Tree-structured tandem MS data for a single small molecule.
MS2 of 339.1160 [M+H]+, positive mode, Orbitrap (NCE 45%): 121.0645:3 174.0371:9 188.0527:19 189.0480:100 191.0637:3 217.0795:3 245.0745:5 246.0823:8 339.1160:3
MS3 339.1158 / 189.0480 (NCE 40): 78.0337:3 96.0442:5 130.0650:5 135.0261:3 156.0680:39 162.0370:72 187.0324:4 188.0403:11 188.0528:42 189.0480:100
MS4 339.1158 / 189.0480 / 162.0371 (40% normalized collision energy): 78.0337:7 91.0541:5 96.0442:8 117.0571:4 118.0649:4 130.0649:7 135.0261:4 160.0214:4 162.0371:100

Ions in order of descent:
C19H19N2O2S+, minus C9H10O2 gives C10H9N2S+, minus CHN gives C9H8NS+
FORMULA	C19H18N2O2S
SMILES	CC(Oc1ccccc1)C(=O)NCc1cncc(-c2cccs2)c1
